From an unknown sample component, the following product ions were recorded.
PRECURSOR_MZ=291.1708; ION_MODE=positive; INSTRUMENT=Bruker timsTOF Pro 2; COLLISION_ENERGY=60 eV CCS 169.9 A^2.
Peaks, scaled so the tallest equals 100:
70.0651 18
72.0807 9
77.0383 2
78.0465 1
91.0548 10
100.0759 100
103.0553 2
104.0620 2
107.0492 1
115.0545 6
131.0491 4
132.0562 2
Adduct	[M+H]+
Formula	C16H22N2O3
Groups	amide; methoxy; tertiary amine; benzene ring; morpholine
Smiles	COc1cccc(C2(NC(=O)CN3CCOCC3)CC2)c1
